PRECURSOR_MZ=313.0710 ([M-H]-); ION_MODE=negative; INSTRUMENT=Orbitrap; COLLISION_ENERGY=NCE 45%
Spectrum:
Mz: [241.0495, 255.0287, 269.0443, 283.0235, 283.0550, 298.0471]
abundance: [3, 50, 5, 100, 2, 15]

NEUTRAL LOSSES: CH3 (a methyl radical) to 298.0471
FORMULA: C17H14O6
NAME: Ermanin
SMILES: COc1ccc(-c2oc3cc(O)cc(O)c3c(=O)c2OC)cc1
REPORTED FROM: Tanacetum microphyllum, Agnorhiza bolanderi, Zingiber zerumbet, Zingiber ottensii and others
